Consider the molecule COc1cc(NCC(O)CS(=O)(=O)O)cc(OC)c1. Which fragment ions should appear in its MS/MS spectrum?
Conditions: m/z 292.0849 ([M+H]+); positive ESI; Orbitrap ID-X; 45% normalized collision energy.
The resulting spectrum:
124.0757 26
153.0785 62
154.0863 19
160.0759 24
161.0837 40
162.0552 15
166.0865 33
174.0528 17
176.0709 43
177.0788 40
178.0865 31
192.1022 100
194.1179 39
196.0973 14
229.0726 13
292.0861 17
